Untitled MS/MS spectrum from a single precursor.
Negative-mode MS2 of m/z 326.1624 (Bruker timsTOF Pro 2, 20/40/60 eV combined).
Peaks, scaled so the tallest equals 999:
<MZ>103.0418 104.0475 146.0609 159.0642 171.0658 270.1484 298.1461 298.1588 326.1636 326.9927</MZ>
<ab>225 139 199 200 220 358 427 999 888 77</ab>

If [M-H]- is correct, the neutral compound is 326.1624 + 1.0073 = 327.1697 Da.
Candidate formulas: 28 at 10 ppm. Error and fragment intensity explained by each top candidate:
C9H23ClFN9O -0.4 ppm, 65%
C17H21N5O2 +0.5 ppm, 62%
C9H25N7O4S +2.5 ppm, 55%
Coverage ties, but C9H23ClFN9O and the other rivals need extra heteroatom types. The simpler C17H21N5O2 is right (+0.5 ppm; RDBE 10).
Top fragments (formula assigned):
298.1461 C16H18N4O2-, loss of CH2N
146.0609 C9H8NO-, loss of C8H12N4O
103.0418 C7H5N-, loss of C10H15N4O2
The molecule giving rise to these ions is C1(CC(=O)Nc2cccc(-c3nnn[nH]3)c2)CCC2(CCC2)CO1 (C17H21N5O2).
